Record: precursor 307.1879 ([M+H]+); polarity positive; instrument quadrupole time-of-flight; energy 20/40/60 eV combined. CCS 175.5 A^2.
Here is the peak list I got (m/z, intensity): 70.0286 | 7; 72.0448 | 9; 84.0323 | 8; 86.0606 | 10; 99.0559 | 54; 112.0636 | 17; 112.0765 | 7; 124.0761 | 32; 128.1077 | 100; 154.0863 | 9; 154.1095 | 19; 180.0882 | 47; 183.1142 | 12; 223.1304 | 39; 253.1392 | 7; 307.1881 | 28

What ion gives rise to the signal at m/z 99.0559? C4H7N2O+
What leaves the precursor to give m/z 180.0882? C7H13NO
Empirical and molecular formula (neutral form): C14H22N6O2
Notes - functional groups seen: urea; morpholine
Structure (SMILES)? O=C(NCc1nnnn1CC1CC1)N1CCOCC1C1CC1
